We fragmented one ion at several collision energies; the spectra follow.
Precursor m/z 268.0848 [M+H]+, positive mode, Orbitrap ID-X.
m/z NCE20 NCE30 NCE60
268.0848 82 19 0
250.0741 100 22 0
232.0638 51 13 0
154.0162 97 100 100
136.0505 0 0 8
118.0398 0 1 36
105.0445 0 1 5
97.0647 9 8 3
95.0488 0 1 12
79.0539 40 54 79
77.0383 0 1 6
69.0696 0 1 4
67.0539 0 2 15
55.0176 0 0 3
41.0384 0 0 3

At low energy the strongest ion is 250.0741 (C12H13ClN3O+), but at high energy 154.0162 (C6H5ClN3+) outgrows it.
1. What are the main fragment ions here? 250.0741 C12H13ClN3O+; 232.0638 C12H11ClN3+; 154.0162 C6H5ClN3+; 118.0398 C6H4N3+; 95.0488 C6H7O+; 79.0539 C6H7+; 67.0539 C5H7+
2. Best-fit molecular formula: C12H14ClN3O2
3. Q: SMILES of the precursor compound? C1C(O)C(CO)CC1n1ccc2c(Cl)ncnc21
4. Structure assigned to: (1S,2S,4R)-4-(4-Chloro-7H-pyrrolo[2,3-d]pyrimidin-7-yl)-2-(hydroxymethyl)cyclopentan-1-ol
